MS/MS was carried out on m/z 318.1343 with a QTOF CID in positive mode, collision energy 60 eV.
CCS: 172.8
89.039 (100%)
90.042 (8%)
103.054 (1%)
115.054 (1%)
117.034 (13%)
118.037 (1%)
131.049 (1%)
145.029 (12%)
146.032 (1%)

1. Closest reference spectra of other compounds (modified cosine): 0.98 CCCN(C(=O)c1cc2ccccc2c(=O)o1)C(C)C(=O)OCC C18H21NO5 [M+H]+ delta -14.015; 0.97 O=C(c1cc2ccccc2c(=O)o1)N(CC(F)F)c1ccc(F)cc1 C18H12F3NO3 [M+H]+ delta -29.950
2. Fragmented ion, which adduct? [M+H]+
3. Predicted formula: C17H19NO5
4. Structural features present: amide, methoxy, benzene ring, pyrrolidine
5. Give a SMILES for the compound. C(OC)C1CC(OC)CN1C(=O)c1cc2ccccc2c(=O)o1
